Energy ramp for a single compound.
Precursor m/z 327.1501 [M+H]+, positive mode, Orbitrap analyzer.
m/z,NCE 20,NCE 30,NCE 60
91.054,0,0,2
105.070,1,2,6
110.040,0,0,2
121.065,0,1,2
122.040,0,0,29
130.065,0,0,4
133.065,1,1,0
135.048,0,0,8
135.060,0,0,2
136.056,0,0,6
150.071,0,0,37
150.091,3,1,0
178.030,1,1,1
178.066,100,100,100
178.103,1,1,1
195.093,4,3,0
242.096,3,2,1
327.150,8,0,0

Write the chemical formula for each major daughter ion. 178.066 C10H9FNO+, 150.071 C9H9FN+, 122.040 C7H5FN+. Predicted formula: C19H19FN2O2. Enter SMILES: N1(c2ccc(F)cc2)CC(NC(=O)CCc2ccccc2)CC1=O.
